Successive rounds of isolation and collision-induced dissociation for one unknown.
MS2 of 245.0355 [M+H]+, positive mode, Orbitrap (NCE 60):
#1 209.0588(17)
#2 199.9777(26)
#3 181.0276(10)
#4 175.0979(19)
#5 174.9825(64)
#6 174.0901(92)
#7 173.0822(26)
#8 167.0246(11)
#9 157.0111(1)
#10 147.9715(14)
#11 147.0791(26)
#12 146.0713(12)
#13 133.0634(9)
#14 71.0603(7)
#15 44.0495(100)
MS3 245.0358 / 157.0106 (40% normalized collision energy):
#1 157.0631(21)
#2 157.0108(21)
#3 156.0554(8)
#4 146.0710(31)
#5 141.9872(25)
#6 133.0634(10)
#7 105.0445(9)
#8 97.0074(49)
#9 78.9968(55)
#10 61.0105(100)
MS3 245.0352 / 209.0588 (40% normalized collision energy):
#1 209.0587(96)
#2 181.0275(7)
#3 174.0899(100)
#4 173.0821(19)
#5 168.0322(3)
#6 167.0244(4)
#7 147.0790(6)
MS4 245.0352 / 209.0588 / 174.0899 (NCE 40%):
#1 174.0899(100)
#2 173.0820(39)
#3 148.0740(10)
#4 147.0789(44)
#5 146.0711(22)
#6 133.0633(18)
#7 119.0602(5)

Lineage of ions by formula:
C9H11Cl2N4+, minus ClH gives C9H10ClN4+, minus Cl gives C9H10N4+
1. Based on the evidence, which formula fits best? C9H10Cl2N4
2. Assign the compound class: Benzenoids > Benzene and substituted derivatives > Halobenzenes
3. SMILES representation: Nc1cc(Cl)c(NC2=NCCN2)c(Cl)c1
4. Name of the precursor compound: apraclonidine
